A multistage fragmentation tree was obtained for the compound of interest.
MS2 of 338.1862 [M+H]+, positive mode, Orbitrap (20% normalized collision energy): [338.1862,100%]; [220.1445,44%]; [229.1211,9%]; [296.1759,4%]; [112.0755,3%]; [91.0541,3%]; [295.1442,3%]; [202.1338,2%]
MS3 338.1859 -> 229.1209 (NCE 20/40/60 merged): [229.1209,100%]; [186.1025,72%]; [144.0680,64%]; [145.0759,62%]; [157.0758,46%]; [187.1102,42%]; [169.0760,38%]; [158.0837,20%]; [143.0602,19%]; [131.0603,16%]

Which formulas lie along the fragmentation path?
C20H24N3O2+ -(C7H9O)-> C13H15N3O+
{"formula": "C20H23N3O2", "smiles": "CC(=O)N1CCN(c2ccccc2NC(=O)Cc2ccccc2)CC1"}
